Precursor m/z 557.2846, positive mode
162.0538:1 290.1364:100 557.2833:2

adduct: [2M+Na]+
neutral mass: 267.1471
formula: C14H21NO4
fragments: 290.1364 C14H21NNaO4+
smiles: CCc1ccc(C(=O)NC(C)(C)C(C)(C)C(=O)O)o1
instrument: Bruker timsTOF Pro 2
collision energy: 20 eV
ccs: 237.3
